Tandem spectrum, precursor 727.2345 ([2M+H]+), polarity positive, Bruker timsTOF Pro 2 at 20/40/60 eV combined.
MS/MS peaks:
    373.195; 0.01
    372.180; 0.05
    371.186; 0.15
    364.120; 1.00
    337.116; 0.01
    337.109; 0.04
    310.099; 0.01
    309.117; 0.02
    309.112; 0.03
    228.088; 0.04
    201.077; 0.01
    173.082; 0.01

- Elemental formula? C19H14FN5O2
- Interpreted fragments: 364.120 C19H15FN5O2+; 228.088 C11H10N5O+
- Report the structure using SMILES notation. O=C(Cc1ccccc1F)Nc1ccc(-n2ncc3c(=O)[nH]cnc32)cc1
- Known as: 2-(2-fluorophenyl)-N-(4-{4-oxo-1H,4H,5H-pyrazolo[3,4-d]pyrimidin-1-yl}phenyl)acetamide
